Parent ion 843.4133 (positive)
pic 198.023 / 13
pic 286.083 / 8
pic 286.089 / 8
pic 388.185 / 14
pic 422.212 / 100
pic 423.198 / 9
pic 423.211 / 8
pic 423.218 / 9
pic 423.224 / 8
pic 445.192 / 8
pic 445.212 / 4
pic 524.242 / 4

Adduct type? [2M+H]+
Top-ranked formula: C21H31N3O4S
Annotated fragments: 198.023 C8H8NO3S+
Which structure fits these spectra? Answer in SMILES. C1CN(C(=O)CN(C)S(=O)(=O)c2ccc(NC(C)=O)cc2)C2CCCCC2C1C
Instrument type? Bruker timsTOF Pro 2
Collision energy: stepped 20/40/60 eV
CCS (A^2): 281.2
